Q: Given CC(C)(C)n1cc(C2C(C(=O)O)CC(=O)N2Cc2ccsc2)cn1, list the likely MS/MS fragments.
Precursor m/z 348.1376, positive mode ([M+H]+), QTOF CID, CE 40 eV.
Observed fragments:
97.011   999 = C5H5S+
107.061   288 = C6H7N2+
179.046   141 = C8H7N2O3+
151.051   130 = C7H7N2O2+
108.059   38
208.072   38 = C9H10N3O3+
